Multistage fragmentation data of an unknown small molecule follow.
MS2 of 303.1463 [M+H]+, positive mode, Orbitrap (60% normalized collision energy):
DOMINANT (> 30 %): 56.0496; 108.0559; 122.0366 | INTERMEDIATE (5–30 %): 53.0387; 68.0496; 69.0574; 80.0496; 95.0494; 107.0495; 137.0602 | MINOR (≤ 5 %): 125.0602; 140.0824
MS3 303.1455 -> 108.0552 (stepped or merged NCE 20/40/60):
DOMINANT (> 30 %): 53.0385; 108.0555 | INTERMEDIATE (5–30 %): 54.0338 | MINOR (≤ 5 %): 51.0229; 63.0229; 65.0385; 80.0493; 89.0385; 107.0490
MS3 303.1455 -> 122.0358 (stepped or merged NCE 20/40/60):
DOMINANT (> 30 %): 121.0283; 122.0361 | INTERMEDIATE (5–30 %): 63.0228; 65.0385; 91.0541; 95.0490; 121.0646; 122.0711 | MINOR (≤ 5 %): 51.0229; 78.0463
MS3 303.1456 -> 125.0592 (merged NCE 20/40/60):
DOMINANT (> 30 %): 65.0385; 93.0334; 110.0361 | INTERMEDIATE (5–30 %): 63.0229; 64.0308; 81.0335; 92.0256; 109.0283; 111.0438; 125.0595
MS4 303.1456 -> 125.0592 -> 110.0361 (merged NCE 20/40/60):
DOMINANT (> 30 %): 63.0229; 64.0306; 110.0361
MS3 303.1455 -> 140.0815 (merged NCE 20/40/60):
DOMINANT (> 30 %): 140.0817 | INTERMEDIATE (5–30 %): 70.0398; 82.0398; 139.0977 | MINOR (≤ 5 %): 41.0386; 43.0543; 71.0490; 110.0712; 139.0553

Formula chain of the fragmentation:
C15H19N4O3+ -(C10H13NO3)-> C5H6N3+
C15H19N4O3+ -(C8H10N4O)-> C7H9O2+ -(CH3)-> C6H6O2+
Q: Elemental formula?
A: C15H18N4O3
Q: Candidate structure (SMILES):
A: COc1ccccc1OCC(=O)N1CC(Cn2ccnn2)C1
